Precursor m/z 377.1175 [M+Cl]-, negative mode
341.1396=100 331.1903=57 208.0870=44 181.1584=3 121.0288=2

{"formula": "C21H18N4O", "smiles": "O=C(NCc1ccccc1)Nc1c(-c2ccccc2)nc2ccccn12", "name": "1-BENZYL-3-{2-PHENYLIMIDAZO[1,2-A]PYRIDIN-3-YL}UREA", "instrument": "Orbitrap ID-X", "collision_energy": "NCE 20"}
